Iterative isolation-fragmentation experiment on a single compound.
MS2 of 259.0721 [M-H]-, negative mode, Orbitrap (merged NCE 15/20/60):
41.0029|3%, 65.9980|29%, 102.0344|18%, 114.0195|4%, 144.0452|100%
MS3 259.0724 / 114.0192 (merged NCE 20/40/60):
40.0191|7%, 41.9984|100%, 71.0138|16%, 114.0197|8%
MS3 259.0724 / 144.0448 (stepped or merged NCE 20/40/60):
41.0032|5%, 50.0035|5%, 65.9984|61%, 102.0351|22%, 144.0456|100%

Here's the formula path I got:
C13H11N2O4-, minus C9H7NO gives C4H4NO3-
C13H11N2O4-, minus C4H5NO3 gives C9H6NO-
formula: C13H12N2O4
smiles: CC(NC(=O)c1cc(-c2ccccc2)on1)C(=O)O
